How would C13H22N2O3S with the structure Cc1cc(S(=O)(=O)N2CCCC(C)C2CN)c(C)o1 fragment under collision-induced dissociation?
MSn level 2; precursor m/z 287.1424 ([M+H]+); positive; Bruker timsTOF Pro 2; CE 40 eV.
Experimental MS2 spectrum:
[67.0546, 15];
[83.0859, 5];
[95.0500, 21];
[95.0862, 6];
[96.0819, 7];
[98.0969, 30];
[110.0978, 10];
[111.0452, 100];
[112.1126, 25];
[117.0013, 8];
[159.0122, 88];
[161.0083, 6]
